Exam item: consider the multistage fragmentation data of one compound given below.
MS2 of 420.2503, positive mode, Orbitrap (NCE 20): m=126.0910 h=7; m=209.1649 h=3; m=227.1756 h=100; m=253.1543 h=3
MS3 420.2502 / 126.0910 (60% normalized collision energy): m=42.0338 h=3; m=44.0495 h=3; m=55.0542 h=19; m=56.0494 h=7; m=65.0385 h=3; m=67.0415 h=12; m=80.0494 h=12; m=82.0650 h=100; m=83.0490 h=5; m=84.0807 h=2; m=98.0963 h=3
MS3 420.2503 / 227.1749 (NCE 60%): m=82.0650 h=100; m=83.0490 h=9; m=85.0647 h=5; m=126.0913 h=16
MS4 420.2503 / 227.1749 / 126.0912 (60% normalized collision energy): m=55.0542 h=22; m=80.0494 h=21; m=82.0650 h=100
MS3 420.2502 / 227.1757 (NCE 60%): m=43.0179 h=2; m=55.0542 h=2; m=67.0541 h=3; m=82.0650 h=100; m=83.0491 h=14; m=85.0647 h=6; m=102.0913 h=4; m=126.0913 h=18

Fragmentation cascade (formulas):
C22H34N3O5+, minus C15H22N2O4 gives C7H12NO+
C22H34N3O5+, minus C10H11NO3 gives C12H23N2O2+, minus C5H11NO gives C7H12NO+
- Adduct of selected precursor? [M+H]+
- Top-ranked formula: C22H33N3O5
- Putative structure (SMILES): CCOC(=O)c1c(C)[nH]c(C(=O)N2CCC(CC(=O)NCC3CCCO3)CC2)c1C
